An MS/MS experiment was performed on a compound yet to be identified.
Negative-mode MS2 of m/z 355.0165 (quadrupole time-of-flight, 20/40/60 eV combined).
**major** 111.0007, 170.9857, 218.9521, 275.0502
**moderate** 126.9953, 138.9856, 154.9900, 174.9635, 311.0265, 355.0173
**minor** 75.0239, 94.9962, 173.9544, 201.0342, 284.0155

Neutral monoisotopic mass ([M-H]-): 355.0165 + 1.0073 = 356.0238 Da
10 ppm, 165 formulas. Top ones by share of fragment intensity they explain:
C14H13ClN2O5S +1.1 ppm, 100%
C10H14FN2O7PS -1.6 ppm, 100%
C13H13N2O6PS +1.6 ppm, 100%
C12H15ClF2N2O2S2 +1.7 ppm, 100%
NOTE: C14H13ClN2O5S and C13H13N2O6PS tie on coverage -> reporting C14H13ClN2O5S (+1.1 ppm, RDBE 9)
Breaking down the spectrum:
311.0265 C13H12ClN2O3S-, loss of carbon dioxide (CO2)
275.0502 C13H11N2O3S-, loss of CHClO2
218.9521 C7H4ClO4S-, loss of C7H8N2O
154.9900 C7H4ClO2-, loss of C7H8N2O3S
138.9856 C6H3O2S-, loss of C8H9ClN2O3
126.9953 C6H4ClO-, loss of C8H8N2O4S
111.0007 C6H4Cl-, loss of C8H8N2O5S
Pretty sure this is Cc1noc(C2CC2)c1NS(=O)(=O)c1ccc(C(=O)O)c(Cl)c1 - formula checks out as C14H13ClN2O5S.
